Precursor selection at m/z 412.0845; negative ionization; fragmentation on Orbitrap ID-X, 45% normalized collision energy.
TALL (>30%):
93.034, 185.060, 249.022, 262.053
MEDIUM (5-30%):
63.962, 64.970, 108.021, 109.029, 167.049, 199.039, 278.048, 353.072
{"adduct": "[M-H]-", "formula": "C21H19NO6S", "smiles": "COc1ccccc1Oc1ccc(S(=O)(=O)NCc2ccc(C(=O)O)cc2)cc1"}
